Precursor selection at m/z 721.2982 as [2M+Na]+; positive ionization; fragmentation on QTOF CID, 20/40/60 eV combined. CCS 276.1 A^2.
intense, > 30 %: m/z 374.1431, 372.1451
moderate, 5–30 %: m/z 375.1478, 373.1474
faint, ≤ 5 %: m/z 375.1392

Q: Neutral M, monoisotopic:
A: 349.1557
Q: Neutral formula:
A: C18H24ClN3O2
Q: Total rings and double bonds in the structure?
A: 8
